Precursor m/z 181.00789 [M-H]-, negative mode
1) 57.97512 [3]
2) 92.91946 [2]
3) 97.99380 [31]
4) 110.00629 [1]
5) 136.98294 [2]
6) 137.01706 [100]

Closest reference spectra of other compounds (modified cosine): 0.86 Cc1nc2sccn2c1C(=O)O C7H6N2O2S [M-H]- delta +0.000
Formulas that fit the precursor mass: C7H6N2O2S (+0.9 ppm), C7H3F5 (-1.8 ppm), C6H8ClFO3 (+3.1 ppm), C5H8FO4P (+4.1 ppm)
Chemical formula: C7H6N2O2S
Structure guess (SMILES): Cc1c(C(=O)O)sc2nccn12
MS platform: Orbitrap ID-X
Energy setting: NCE 20%
